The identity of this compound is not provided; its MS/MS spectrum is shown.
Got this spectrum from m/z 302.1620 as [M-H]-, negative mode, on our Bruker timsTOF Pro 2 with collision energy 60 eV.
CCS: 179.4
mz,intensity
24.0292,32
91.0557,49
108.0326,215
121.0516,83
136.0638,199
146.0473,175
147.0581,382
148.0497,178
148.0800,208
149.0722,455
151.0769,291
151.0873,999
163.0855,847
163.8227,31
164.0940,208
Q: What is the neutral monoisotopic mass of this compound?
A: 303.1695
Q: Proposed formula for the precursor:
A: C15H20N5O2-
Q: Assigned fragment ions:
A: 151.0873 C8H11N2O-, 149.0722 C8H9N2O-, 148.0497 C7H6N3O-, 147.0581 C8H7N2O-
Q: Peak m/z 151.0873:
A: C8H11N2O-
Q: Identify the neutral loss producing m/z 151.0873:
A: C7H9N3O
Q: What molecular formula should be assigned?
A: C15H21N5O2
Q: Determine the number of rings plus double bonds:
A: 8
Q: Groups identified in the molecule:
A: amide
Q: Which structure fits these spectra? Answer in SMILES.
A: CCc1n[nH]c(=O)c(CNC(=O)C2CCC3(C2)N=N3)c1CC
Q: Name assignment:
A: N-[(5,6-diethyl-3-oxo-2,3-dihydropyridazin-4-yl)methyl]-1,2-diazaspiro[2.4]hept-1-ene-5-carboxamide
